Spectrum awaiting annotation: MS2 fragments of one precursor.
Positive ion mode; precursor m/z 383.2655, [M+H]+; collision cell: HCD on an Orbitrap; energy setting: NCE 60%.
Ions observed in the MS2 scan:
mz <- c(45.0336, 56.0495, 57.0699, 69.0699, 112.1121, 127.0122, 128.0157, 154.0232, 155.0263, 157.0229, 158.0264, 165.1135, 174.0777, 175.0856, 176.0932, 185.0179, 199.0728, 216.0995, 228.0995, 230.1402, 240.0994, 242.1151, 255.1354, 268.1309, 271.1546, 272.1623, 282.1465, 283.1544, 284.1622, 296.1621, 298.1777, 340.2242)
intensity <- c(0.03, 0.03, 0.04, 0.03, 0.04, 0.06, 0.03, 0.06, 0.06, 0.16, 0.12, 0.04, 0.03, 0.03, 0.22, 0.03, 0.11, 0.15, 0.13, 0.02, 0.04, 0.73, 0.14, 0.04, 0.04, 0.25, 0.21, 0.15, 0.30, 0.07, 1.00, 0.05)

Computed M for [M+H]+: 383.2655 - 1.0073 = 382.2582
Entry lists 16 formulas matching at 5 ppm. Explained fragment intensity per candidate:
C16H35FN4O5 -2.4 ppm, 76%
C20H30N8 -2.9 ppm, 88%
C22H33F3N2 -3.6 ppm, 80%
The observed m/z 176.0932 matches C8H10N5+, which is contained in C20H30N8 and absent from C22H33F3N2.
C20H30N8 was retained as the molecular formula: -2.9 ppm, RDBE 10, best fragment agreement.
Main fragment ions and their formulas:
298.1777 C15H20N7+, loss of C5H11N
284.1622 C14H18N7+, loss of C6H13N
283.1544 C14H17N7+, loss of C6H14N
282.1465 C14H16N7+, loss of C6H15N
272.1623 C13H18N7+, loss of C7H13N
242.1151 C11H12N7+, loss of C9H19N
176.0932 C8H10N5+, loss of C12H21N3
Name: spastazoline; Formula: C20H30N8; SMILES: CC(C)C1CN(c2nc(Nc3cc(C(C)(C)C)[nH]n3)c3cc[nH]c3n2)CCN1
